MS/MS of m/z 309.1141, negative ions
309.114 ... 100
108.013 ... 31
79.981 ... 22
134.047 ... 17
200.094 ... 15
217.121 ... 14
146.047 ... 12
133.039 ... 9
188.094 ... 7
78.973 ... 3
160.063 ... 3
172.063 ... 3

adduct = [M-H]-
formula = C12H18N6O2S
fragments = 217.121 C10H13N6-; 200.094 C10H10N5-; 134.047 C5H4N5-; 108.013 C2H6NO2S-; 79.981 H2NO2S-
smiles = c1nc(N2CCC(NS(=O)(=O)CC)CC2)c2[nH]cnc2n1
instrument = Orbitrap ID-X
collision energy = NCE 20/45/60 merged
